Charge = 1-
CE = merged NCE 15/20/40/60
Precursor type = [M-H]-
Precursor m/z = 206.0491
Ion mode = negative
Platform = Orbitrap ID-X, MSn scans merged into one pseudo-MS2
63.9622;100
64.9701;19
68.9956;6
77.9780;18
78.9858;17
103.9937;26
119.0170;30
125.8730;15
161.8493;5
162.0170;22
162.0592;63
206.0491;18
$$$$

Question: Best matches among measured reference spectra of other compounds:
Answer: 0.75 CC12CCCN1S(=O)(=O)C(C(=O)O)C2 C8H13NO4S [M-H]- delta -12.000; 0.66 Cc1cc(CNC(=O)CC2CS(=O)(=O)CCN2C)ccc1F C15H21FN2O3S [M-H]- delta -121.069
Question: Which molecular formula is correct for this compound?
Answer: C7H13NO4S
Question: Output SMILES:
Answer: CN1CCS(=O)(=O)CC1CC(=O)O
